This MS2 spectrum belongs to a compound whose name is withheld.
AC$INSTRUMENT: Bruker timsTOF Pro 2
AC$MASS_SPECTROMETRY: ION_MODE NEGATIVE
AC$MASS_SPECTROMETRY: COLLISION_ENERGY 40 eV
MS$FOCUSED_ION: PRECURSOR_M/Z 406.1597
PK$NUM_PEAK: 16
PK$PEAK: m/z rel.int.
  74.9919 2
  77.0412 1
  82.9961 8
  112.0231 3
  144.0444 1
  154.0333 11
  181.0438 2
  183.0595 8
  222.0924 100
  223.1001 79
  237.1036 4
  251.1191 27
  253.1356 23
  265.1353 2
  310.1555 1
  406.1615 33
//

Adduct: [M-H]-
Neutral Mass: 407.1667
Precursor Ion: C23H24N3O2S-
Fragments: 253.1356 C16H17N2O-, 251.1191 C16H15N2O-, 237.1036 C15H13N2O-, 223.1001 C15H13NO-, 222.0924 C15H12NO-, 183.0595 C8H11N2OS-, 154.0333 C7H8NOS-, 82.9961 C4H3S-
Formula: C23H25N3O2S
Rdbe: 13
Groups: amide, tertiary amine, benzene ring, thiophene
Smiles: CN(CC(=O)NCc1cccs1)C(C)c1cccc(NC(=O)c2ccccc2)c1
